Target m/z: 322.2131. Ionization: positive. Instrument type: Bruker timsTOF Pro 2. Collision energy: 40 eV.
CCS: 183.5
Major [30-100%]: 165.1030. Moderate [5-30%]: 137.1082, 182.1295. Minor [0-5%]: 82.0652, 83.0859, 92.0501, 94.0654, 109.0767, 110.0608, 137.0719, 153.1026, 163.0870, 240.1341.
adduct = [M+H]+
formula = C17H27N3O3
groups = amide
smiles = CCc1n[nH]c(=O)c(CNC(=O)COC2CCCCC2)c1CC
